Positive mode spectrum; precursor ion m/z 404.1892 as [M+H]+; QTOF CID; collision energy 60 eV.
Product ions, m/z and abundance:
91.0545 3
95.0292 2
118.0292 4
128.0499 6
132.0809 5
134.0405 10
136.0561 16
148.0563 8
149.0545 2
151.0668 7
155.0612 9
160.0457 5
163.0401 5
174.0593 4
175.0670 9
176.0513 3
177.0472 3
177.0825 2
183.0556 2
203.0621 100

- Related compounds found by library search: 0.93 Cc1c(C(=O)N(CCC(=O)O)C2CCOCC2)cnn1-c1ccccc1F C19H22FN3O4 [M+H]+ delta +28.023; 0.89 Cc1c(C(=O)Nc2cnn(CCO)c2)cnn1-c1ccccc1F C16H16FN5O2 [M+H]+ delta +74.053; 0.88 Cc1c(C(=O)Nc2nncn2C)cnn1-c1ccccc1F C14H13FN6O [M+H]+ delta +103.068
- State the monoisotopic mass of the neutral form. 403.1808
- What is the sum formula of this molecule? C23H22FN5O
- Label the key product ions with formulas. 203.0621 C11H8FN2O+, 175.0670 C10H8FN2+, 174.0593 C10H7FN2+
- What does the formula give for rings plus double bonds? 15
- Elucidated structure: Cc1ccc(-n2nc(C)c(NC(=O)c3cnn(-c4ccccc4F)c3C)c2C)cc1
